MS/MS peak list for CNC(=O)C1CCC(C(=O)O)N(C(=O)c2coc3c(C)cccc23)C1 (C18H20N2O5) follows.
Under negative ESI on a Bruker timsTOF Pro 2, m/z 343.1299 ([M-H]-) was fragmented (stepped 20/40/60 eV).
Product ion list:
strong (>30%): 131.050 242.119 299.141 343.131
medium (5-30%): 112.076 147.045 214.124 315.136
